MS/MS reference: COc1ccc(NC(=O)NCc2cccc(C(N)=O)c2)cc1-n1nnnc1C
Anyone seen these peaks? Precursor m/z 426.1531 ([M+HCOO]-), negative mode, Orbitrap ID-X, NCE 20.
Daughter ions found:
> 30 %: 175.051 [C9H7N2O2-], 380.148 [C18H18N7O3-]. 5–30 %: 204.089 [C9H10N5O-]. ≤ 5 %: 189.065 [C8H7N5O-].
